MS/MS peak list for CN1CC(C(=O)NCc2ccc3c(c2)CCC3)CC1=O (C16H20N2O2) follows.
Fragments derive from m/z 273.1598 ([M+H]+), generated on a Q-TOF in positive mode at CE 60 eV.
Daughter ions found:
abundant [30-100%]	91.054 [C7H7+] / 115.054 [C9H7+] / 116.062 [C9H8+] / 131.086 [C10H11+]
less abundant [5-30%]	103.054 [C8H7+] / 128.062 [C10H8+] / 129.070 [C10H9+]
low abundance [0-5%]	77.039 [C6H5+] / 105.070 [C8H9+] / 127.054 [C10H7+]
CCS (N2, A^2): 174.2
